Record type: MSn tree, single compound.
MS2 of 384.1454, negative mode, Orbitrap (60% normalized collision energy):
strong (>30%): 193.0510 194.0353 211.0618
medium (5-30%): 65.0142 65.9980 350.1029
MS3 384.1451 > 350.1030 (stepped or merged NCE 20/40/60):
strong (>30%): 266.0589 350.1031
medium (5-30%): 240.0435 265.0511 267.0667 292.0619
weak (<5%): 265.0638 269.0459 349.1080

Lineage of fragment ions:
C22H18N5O2- -(CH6O)-> C21H12N5O-
1. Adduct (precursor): [M-H]-
2. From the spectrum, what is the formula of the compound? C22H19N5O2
3. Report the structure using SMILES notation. Cc1ccc(C(=O)NC2CC2)cc1-n1ncc(C(=O)c2cccc(C#N)c2)c1N
4. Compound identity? Acumapimod
